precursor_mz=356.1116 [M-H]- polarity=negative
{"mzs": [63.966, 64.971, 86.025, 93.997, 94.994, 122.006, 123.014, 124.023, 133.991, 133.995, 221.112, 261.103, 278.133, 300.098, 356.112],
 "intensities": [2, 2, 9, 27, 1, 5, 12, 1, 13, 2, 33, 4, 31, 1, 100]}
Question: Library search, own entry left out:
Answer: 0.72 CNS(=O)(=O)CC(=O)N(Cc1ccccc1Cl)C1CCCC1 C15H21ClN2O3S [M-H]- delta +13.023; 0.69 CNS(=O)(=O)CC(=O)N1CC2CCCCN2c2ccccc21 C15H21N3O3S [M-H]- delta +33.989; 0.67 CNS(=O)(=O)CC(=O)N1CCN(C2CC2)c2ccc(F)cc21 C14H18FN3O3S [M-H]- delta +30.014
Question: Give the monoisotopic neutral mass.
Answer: 357.1181
Question: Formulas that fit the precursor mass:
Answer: C13H23ClF2N3O2P (+1.2 ppm), C15H23N3O3S2 (+2.2 ppm), C15H20FN3O4S (+8.5 ppm), C12H16F5N5O2 (-9.9 ppm); 81 CHNOPSFCl formulas within 10 ppm
Question: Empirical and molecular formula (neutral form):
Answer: C15H23N3O3S2
Question: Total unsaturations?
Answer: 6
Question: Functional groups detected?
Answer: amide, secondary amine, sulfonamide, piperidine, thiophene
Question: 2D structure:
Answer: CNS(=O)(=O)CC(=O)N(Cc1ccsc1)C1CC12CCNCC2
Question: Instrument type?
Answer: Bruker timsTOF Pro 2
Question: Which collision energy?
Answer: stepped 20/40/60 eV
Question: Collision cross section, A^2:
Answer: 182.8
